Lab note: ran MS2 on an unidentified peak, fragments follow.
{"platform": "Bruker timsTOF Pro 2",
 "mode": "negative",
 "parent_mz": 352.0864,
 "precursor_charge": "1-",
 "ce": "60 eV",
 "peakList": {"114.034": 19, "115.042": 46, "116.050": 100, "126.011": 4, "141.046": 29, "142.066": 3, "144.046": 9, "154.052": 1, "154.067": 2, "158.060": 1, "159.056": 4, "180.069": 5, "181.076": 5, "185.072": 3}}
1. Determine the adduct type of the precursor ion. [M-H]-
2. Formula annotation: C19H16ClN3O2
3. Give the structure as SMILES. O=C(NC1CCN(c2cccc(Cl)c2)C1=O)c1ccc2cc[nH]c2c1
